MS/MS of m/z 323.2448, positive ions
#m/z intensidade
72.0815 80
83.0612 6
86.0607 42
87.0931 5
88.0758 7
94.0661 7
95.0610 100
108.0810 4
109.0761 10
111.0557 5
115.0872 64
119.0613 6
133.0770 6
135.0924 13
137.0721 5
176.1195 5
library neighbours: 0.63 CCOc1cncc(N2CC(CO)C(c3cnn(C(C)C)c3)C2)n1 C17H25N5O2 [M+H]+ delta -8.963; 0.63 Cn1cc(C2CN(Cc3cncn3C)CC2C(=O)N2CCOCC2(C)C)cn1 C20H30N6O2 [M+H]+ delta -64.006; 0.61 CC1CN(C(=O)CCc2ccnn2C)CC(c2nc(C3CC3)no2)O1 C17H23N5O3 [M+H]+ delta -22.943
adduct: [M+H]+
formula: C17H30N4O2
fragments: 135.0924 C8H11N2+; 115.0872 C5H11N2O+; 95.0610 C5H7N2+; 86.0607 C4H8NO+; 72.0815 C4H10N+
smiles: C(=O)(CN(CC)CC1CCOC1c1ccnn1C)NC(C)(C)C
instrument: Bruker timsTOF Pro 2
collision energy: 60 eV
ccs: 179.7
